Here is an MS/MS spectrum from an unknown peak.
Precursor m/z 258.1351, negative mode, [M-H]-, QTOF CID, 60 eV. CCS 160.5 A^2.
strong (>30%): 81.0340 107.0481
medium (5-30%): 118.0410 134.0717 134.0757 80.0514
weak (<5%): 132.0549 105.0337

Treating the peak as [M-H]- leaves a neutral of 258.1351 + 1.0073 = 259.1424 Da.
7 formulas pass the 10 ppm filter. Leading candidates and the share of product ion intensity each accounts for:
C13H17N5O -3.6 ppm, 100%
C13H22FNOS +6.8 ppm, 78%
C10H18FN5O2 -8.0 ppm, 87%
C11H22N3O2P -10.0 ppm, 87%
C13H17N5O was retained as the molecular formula: -3.6 ppm, RDBE 8, best fragment agreement.
Peak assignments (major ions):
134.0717 C7H8N3-, loss of C6H8N2O
132.0549 C7H6N3-, loss of C6H10N2O
118.0410 C6H4N3-, loss of C7H12N2O
81.0340 C5H5O-, loss of C8H11N5
80.0514 C5H6N-, loss of C8H10N4O
Assigned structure C1CCCC(c2nc[nH]n2)N1C(=O)c1cccn1C; molecular formula C13H17N5O.
